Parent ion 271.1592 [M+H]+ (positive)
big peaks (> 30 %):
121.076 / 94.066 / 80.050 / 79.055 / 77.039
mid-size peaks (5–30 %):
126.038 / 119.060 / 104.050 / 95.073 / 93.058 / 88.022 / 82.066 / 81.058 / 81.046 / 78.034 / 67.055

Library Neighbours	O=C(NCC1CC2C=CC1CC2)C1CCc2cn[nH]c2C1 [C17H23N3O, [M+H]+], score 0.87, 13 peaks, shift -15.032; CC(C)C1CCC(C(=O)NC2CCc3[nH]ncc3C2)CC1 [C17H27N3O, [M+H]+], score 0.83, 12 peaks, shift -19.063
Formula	C12H22N4OS
Precursor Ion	C12H23N4OS+
Smiles	CCc1nsc(N2CCCC(O)(CN(C)C)C2)n1
Name	3-[(dimethylamino)methyl]-1-(3-ethyl-1,2,4-thiadiazol-5-yl)piperidin-3-ol
Instrument	Bruker timsTOF Pro 2
Collision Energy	60 eV
Ccs	158.4
